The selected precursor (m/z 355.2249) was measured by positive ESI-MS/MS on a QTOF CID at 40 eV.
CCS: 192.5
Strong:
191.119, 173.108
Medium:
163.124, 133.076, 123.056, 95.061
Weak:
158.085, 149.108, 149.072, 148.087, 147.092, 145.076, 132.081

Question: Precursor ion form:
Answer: [M+H]+
Question: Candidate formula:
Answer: C19H26N6O
Question: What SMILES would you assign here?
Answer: O=C(c1cn(C)nc1C1CCCCC1)N1CCCC1c1ccc(N)nn1
